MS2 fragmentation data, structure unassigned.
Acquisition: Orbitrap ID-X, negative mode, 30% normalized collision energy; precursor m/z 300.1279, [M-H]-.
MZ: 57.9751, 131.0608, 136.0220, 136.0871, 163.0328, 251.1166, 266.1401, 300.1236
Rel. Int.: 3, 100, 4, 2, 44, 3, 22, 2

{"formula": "C15H19N5S", "smiles": "c1cc(NC(=S)NN(C)c2nc(C)cnc2C)ccc1C"}
